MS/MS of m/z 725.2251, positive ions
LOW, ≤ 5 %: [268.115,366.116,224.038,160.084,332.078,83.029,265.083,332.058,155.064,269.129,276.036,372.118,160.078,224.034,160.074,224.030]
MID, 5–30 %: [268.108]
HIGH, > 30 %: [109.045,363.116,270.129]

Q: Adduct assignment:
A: [2M+H]+
Q: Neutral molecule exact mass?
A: 362.1100
Q: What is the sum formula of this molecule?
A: C18H19FN2O3S
Q: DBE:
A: 10
Q: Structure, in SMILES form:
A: CN(Cc1ccccc1F)S(=O)(=O)c1ccc(N2CCCC2=O)cc1
Q: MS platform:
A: Bruker timsTOF Pro 2
Q: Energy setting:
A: stepped 20/40/60 eV
